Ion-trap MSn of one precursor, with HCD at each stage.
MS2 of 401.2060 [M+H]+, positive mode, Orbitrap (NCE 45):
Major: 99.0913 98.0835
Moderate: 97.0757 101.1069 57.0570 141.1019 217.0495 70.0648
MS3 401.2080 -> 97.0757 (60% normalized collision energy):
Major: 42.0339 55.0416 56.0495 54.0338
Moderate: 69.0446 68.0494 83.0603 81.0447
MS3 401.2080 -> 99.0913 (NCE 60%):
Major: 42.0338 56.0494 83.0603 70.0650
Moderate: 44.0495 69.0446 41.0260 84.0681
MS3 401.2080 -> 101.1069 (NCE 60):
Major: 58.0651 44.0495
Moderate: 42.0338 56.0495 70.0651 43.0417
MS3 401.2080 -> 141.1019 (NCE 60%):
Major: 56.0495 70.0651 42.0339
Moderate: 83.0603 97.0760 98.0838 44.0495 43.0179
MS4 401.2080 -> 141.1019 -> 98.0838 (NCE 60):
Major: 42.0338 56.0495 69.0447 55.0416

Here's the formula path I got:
C22H29N2O5+ -(C17H20O5)-> C5H9N2+
C22H29N2O5+ -(C17H18O5)-> C5H11N2+
C22H29N2O5+ -(C17H16O5)-> C5H13N2+
C22H29N2O5+ -(C15H16O4)-> C7H13N2O+ -(C2H3O)-> C5H10N2+
1. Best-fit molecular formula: C22H28N2O5
2. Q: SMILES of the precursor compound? Cc1cc(=O)oc2c3c(cc(OCC(=O)N4CCN(C)CC4)c12)OC(C)(C)CC3
